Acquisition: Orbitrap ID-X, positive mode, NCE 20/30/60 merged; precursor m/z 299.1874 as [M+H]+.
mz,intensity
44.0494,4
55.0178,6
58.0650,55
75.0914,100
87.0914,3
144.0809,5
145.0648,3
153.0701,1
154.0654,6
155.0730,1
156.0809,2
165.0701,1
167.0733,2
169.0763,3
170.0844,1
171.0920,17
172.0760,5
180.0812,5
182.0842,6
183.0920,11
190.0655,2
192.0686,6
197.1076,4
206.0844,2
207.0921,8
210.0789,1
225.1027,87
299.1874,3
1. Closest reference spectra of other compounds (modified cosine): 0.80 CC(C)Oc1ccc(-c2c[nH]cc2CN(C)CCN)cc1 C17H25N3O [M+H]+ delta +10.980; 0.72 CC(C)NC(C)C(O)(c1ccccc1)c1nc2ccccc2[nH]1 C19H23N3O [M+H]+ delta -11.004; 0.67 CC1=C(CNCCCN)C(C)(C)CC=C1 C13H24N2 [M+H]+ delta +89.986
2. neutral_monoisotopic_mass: 298.1794
3. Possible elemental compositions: C14H23FN4O2 (-1.3 ppm), C17H22N4O (+2.6 ppm), C15H27N2O2P (-3.0 ppm), C17H30S2 (+4.1 ppm); 8 CHNOPSFCl formulas within 5 ppm
4. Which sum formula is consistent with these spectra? C17H22N4O
5. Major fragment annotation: 225.1027 C14H13N2O+, 75.0914 C3H11N2+, 58.0650 C3H8N+
6. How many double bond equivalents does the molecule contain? 9
7. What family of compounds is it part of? Organoheterocyclic compounds > Pyrroles > Substituted pyrroles
8. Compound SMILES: C=CC(=O)Nc1cccc(-c2c[nH]cc2CN(C)CCN)c1
